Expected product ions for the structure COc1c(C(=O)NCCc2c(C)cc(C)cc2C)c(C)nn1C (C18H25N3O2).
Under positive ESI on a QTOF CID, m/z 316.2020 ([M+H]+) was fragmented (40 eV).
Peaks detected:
strong (>30%): 119.086 [C9H11+] 127.087 [C6H11N2O+] 139.051 [C6H7N2O2+] 147.117 [C11H15+] 153.066 [C7H9N2O2+] 161.133
medium (5-30%): 71.061 105.071 [C8H9+] 112.064 [C5H8N2O+] 121.102 [C9H13+] 125.072 [C6H9N2O+] 131.086 [C10H11+] 133.102 [C10H13+] 138.043 [C6H6N2O2+] 138.067 [C6H8N3O+] 145.102 [C11H13+] 146.109 [C11H14+] 159.117
